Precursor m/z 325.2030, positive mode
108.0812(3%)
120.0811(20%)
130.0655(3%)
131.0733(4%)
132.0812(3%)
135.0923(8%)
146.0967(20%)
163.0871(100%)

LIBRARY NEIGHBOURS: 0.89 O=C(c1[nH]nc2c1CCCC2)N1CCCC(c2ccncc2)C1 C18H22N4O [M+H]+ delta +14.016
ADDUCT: [M+H]+
NEUTRAL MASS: 324.1950
CANDIDATE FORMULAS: C19H24N4O (+2.2 ppm), C17H29N2O2P (-2.9 ppm), C15H30ClFN2O2 (-7.0 ppm); 24 CHNOPSFCl formulas within 10 ppm
FORMULA: C19H24N4O
PRECURSOR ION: C19H25N4O+
FRAGMENTS: 163.0871 C9H11N2O+, 146.0967 C10H12N+, 135.0923 C8H11N2+, 131.0733 C9H9N+, 120.0811 C8H10N+
GROUPS: amide, pyridine, piperidine, pyrazole
SMILES: O=C(c1n[nH]c2c1CCCCC2)N1CCCC(c2ccncc2)C1
INSTRUMENT: Bruker timsTOF Pro 2
COLLISION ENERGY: 40 eV
CCS: 183.8
